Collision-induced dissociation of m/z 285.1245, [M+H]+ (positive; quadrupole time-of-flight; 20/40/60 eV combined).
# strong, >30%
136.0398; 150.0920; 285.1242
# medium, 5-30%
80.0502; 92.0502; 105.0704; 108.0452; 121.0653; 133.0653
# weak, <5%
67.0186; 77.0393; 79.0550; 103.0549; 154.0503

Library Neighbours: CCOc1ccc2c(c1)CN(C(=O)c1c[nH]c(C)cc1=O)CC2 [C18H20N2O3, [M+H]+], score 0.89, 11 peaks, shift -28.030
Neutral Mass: 284.1161
Formula: C16H16N2O3
Precursor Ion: C16H17N2O3+
Fragments: 150.0920 C9H12NO+; 136.0398 C7H6NO2+; 121.0653 C8H9O+
Diagnostic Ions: 77.0393 = phenyl
Groups: amide; phenol; benzene ring; pyridine
Smiles: Cc1cc(=O)c(C(=O)N2CCc3ccc(O)cc3C2)c[nH]1
